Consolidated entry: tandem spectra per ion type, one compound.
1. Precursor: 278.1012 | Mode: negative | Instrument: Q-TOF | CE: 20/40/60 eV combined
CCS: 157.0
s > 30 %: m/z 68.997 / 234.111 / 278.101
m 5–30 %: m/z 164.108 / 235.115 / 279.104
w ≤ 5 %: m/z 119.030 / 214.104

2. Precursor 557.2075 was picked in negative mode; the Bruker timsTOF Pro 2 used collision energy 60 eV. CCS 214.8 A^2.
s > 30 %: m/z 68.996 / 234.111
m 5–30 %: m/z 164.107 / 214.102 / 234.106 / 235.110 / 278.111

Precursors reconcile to 279.1085 from 278.1012 as [M-H]-, 279.1074 from 557.2075 as [2M-H]-.
Q: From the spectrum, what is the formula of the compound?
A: C12H16F3NO3
Q: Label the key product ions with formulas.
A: from the [M-H]- precursor, 234.111 C11H15F3NO-, 164.108 C10H14NO-, 68.997 CF3-
Q: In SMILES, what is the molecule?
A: O=C(O)C1CC1C(=O)NC(C1CCCC1)C(F)(F)F
